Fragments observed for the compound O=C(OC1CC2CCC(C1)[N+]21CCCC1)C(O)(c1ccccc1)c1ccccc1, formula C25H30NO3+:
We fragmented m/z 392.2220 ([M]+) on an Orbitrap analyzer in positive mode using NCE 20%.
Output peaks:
        Mass       I(rel)          ion
     392.222          100   C25H30NO3+
     182.154            8    C11H20NO+
     164.143           18     C11H18N+
     149.023            6      C8H5O3+
